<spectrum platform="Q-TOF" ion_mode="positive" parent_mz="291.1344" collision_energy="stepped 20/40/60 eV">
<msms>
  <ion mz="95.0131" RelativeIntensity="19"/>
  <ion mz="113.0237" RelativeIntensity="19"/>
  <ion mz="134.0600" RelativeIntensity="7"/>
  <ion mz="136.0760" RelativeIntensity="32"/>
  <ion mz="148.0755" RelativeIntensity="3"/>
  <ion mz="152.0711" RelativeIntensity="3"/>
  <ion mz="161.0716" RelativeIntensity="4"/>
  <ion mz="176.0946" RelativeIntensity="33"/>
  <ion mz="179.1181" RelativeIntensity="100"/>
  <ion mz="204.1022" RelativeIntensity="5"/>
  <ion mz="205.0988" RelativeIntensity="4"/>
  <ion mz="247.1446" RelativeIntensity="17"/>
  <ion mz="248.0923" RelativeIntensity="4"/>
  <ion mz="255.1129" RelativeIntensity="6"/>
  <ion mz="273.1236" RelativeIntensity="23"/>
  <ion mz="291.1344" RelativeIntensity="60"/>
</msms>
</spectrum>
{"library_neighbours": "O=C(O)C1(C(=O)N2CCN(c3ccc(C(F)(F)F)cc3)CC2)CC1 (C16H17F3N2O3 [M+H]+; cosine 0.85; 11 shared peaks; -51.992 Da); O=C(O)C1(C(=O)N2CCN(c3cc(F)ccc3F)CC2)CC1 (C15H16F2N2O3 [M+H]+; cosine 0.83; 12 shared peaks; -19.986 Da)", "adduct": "[M+H]+", "formula": "C15H18N2O4", "rdbe": "8", "groups": "carboxylic acid, amide, phenol, aniline nitrogen, benzene ring, piperazine", "smiles": "O=C(O)C1(C(=O)N2CCN(c3cccc(O)c3)CC2)CC1"}
